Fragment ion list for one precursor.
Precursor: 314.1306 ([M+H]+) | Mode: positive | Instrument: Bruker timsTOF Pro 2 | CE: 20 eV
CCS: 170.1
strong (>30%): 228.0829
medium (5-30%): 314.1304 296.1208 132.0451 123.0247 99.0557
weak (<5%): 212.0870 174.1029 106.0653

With [M+H]+ as the ion type, we get M = 314.1306 - 1.0073 = 313.1233.
Candidates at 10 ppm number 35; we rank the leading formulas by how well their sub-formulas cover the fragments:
C17H16FN3O2 +2.1 ppm, 100%
C17H19N3OS -5.0 ppm, 100%
C10H13F2N9O +7.1 ppm, 100%
C12H19N5O3S +7.9 ppm, 100%
Tie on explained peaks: C17H16FN3O2 vs C17H19N3OS. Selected C17H16FN3O2 at +2.1 ppm, RDBE 11.
Product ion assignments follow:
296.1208 C17H15FN3O+, loss of water (H2O)
228.0829 C14H11FNO+, loss of C3H6N2O
123.0247 C7H4FO+, loss of C10H13N3O
106.0653 C7H8N+, loss of C10H9FN2O2
99.0557 C4H7N2O+, loss of C13H10FNO
Confirmed: O=C(Nc1ccccc1CN1CCNC1=O)c1ccc(F)cc1 (C17H16FN3O2).
